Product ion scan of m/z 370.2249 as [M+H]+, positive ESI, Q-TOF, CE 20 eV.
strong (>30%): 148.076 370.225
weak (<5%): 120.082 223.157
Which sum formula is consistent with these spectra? C20H27N5O2
What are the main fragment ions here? 148.076 C9H10NO+
Connectivity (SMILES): CCn1c(C2C(C3CC3)CCN2C(=O)CCCc2ccccn2)n[nH]c1=O
